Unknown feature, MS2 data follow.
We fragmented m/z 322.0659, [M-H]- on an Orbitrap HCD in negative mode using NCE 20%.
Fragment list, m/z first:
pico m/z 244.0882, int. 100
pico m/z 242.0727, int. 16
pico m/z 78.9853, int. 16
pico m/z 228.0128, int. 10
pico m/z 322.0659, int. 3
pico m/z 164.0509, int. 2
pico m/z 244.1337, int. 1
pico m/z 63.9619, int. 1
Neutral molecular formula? C14H14FN3O3S. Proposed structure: CS(=O)(=O)N(CC(=O)Nc1cccnc1)c1cccc(F)c1.
